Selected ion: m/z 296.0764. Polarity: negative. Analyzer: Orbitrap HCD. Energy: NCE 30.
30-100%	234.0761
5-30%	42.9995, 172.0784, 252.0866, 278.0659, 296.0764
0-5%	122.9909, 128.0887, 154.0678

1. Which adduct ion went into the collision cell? [M-H]-
2. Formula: C12H16BNO5S
3. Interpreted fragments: 278.0659 C12H13BNO4S-; 252.0866 C11H15BNO3S-; 234.0761 C11H13BNO2S-; 172.0784 C6H11BNO4-; 42.9995 BO2-
4. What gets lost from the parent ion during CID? H2O (water) to 278.0659, CO2 (carbon dioxide) to 252.0866
5. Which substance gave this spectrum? Vaborbactam
6. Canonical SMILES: O=C(O)CC1CCC(NC(=O)Cc2cccs2)B(O)O1
